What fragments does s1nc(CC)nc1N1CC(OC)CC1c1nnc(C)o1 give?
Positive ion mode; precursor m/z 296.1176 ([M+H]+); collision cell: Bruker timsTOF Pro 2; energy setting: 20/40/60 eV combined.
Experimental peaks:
       m/z       Int. Annotation
================================
   212.087       1.00 C9H14N3OS+
   296.118       0.54 C12H18N5O2S+
   180.060       0.38  C8H10N3S+
   125.017       0.18   C5H5N2S+
    98.006       0.07    C4H4NS+
    67.042       0.02     C4H5N+
Ion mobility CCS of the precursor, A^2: 164.7
